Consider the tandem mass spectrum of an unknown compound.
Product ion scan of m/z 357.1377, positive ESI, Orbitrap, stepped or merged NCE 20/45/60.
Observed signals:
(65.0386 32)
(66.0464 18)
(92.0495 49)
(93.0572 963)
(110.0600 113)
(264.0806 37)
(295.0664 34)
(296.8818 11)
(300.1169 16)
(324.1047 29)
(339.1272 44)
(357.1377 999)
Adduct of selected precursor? [M+H]+. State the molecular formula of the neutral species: C18H20N4O2S. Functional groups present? thioether, pyridine, pyrimidine. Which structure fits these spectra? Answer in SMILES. c1(=O)c2c(SCc3ccccn3)c(CCC)cnc2n(C)c(=O)n1C.
